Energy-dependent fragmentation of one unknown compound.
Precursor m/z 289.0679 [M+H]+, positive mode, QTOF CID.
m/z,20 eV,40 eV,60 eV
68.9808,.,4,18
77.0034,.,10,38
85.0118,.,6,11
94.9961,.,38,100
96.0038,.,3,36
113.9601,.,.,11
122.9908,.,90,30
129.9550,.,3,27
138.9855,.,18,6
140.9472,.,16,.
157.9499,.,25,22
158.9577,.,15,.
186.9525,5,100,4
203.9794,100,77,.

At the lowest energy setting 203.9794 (C6H6NO3S2+) is the base peak; at the highest, 94.9961 (C5H3S+) is.
Fragments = 203.9794 C6H6NO3S2+, 186.9525 C6H3O3S2+, 158.9577 C5H3O2S2+, 157.9499 C5H2O2S2+, 140.9472 C5HOS2+, 129.9550 C4H2OS2+, 122.9908 C6H3OS+, 113.9601 C4H2S2+
Formula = C11H16N2O3S2
Smiles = CCN(C(=O)c1sc(S(N)(=O)=O)cc1C)C1CC1
Name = N-cyclopropyl-N-ethyl-3-methyl-5-sulfamoylthiophene-2-carboxamide
